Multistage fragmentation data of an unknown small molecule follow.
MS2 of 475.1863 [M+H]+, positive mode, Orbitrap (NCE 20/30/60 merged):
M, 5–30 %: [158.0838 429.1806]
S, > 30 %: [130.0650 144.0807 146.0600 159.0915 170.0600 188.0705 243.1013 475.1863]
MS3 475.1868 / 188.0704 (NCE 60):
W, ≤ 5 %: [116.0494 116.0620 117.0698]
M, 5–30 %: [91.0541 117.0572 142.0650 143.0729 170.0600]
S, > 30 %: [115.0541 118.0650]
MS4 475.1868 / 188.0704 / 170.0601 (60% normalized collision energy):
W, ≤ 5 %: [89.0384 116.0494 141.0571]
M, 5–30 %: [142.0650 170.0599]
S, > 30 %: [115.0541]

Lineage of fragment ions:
C27H27N2O6+, minus C16H17NO4 gives C11H10NO2+, minus H2O gives C11H8NO+
What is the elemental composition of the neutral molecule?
C27H26N2O6
Which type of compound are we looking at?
Organic acids and derivatives / Carboxylic acids and derivatives
SMILES:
Cc1cc(OCC(=O)NC(Cc2c[nH]c3ccccc23)C(=O)O)c2c3c(c(=O)oc2c1)CCCC3
Which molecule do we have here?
EiM07-17269
